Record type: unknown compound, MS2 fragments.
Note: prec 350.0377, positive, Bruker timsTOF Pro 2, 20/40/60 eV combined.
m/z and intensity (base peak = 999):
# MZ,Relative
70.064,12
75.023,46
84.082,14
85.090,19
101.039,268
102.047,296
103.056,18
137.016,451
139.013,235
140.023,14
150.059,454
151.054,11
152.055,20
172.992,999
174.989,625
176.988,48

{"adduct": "[M+H]+", "formula": "C14H17Cl2NO3S", "smiles": "CC(C(=O)N1CCS(=O)(=O)C(C)C1)c1ccc(Cl)c(Cl)c1"}
